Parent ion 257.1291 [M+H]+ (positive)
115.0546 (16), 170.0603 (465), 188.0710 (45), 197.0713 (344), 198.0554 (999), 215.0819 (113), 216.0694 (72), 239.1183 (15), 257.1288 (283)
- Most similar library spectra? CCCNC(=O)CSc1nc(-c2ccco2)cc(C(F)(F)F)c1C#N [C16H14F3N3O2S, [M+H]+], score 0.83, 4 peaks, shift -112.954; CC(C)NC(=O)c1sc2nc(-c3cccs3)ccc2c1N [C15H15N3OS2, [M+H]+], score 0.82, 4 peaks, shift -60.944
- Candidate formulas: C8H16N8S (-0.2 ppm), C15H16N2O2 (+2.5 ppm), C14H21ClO2 (-4.6 ppm), C10H22FO4P (-8.4 ppm); 18 CHNOPSFCl formulas within 10 ppm
- Neutral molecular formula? C15H16N2O2
- What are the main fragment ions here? 215.0819 C12H11N2O2+; 198.0554 C12H8NO2+; 197.0713 C12H9N2O+; 170.0603 C11H8NO+
- Please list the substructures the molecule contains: amide; benzene ring; pyridine
- Write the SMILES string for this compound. CC(C)NC(=O)c1ccc(Oc2ccccc2)cn1
- Record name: 5-phenoxy-N-(propan-2-yl)pyridine-2-carboxamide
- Instrument: Bruker timsTOF Pro 2
- Collision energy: 20 eV
- Collision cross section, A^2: 164.2
